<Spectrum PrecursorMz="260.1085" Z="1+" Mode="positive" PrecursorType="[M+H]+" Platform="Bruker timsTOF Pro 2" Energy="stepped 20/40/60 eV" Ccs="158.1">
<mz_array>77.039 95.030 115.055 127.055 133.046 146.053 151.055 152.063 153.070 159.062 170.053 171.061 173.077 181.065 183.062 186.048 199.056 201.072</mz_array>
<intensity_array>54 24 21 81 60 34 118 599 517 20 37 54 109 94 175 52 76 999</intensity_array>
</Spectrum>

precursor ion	C15H15FNO2+
fragments	201.072 C13H10FO+; 199.056 C13H8FO+; 186.048 C12H7FO+; 183.062 C13H8F+; 173.077 C12H10F+; 171.061 C12H8F+; 153.070 C12H9+; 77.039 C6H5+
diagnostic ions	77.039 = phenyl
formula	C15H14FNO2
rdbe	9
smiles	CC(=O)NCc1ccccc1Oc1ccccc1F
name	N-{[2-(2-fluorophenoxy)phenyl]methyl}acetamide
